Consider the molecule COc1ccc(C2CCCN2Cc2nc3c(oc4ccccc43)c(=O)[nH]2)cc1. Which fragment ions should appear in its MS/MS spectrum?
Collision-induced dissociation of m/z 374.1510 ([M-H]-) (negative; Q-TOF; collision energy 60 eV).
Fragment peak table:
> 118.0297(20%)
> 132.0450(30%) C8H6NO-
> 142.0320(4%)
> 158.0610(6%) C10H8NO-
> 160.0769(73%) C10H10NO-
> 198.0430(100%) C11H6N2O2-
> 199.0520(48%) C11H7N2O2-
> 199.0576(13%)
CCS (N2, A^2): 197.9
